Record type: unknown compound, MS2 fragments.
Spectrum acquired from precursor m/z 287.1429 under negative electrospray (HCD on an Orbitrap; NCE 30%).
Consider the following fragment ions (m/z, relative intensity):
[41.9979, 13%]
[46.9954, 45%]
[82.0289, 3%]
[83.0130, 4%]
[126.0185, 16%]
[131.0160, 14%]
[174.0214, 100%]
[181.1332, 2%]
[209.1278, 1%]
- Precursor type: [M-H]-
- Top-ranked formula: C13H24N2O3S
- Write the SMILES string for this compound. CSCCC(NC(=O)N1CC(C)CC(C)C1)C(=O)O
